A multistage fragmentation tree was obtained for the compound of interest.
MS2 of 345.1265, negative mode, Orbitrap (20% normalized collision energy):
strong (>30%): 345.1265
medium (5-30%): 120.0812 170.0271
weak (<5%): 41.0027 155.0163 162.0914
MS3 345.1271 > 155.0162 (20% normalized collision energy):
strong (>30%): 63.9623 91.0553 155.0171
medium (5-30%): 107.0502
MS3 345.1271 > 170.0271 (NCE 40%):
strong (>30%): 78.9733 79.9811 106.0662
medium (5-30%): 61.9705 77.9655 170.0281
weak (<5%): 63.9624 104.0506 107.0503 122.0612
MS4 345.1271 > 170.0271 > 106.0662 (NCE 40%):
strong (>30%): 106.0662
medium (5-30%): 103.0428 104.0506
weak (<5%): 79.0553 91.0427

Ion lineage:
C18H21N2O3S- -(C11H14N2O)-> C7H7O2S-
C18H21N2O3S- -(C11H13NO)-> C7H8NO2S- -(O2S)-> C7H8N-
- Precursor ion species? [M-H]-
- Composition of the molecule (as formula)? C18H22N2O3S
- Deduced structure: Cc1ccc(S(=O)(=O)NCCC(=O)Nc2c(C)cccc2C)cc1
